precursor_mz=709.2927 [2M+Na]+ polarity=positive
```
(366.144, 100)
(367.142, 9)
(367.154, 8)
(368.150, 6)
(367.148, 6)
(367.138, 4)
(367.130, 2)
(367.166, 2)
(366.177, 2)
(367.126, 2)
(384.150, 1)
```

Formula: C18H21N3O4
Instrument: Bruker timsTOF Pro 2
Collision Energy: 20/40/60 eV combined
Ccs: 250.5
